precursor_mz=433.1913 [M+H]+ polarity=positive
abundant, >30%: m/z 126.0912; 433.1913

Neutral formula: C21H28N4O4S. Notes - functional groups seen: amide, sulfonamide, benzene ring, piperidine. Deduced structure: CC1CCN(S(=O)(=O)c2ccc(-c3nnc(C(=O)N4CCCCCC4)o3)cc2)CC1. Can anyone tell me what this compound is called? 1-(5-{4-[(4-METHYLPIPERIDIN-1-YL)SULFONYL]PHENYL}-1,3,4-OXADIAZOLE-2-CARBONYL)AZEPANE. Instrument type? Orbitrap ID-X. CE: NCE 20.
